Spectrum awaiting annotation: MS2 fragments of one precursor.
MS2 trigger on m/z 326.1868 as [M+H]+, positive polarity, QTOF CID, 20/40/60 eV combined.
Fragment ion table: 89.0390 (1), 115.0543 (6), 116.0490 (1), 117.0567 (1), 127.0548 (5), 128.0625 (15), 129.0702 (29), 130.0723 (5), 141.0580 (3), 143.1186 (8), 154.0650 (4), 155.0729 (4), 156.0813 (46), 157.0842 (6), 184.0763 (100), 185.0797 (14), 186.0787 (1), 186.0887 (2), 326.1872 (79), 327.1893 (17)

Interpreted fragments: 184.0763 C12H10NO+; 156.0813 C11H10N+; 155.0729 C11H9N+; 143.1186 C7H15N2O+; 127.0548 C10H7+
If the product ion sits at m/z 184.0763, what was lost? C7H14N2O
Empirical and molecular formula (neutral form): C19H23N3O2
Determine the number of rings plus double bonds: 10
Structure, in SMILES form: Cc1nc2ccccc2c(C)c1C(=O)N1CC2OCCN(C)C2C1
Proper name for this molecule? 3-[(4aS,7aR)-4-methyl-octahydropyrrolo[3,4-b][1,4]oxazine-6-carbonyl]-2,4-dimethylquinoline
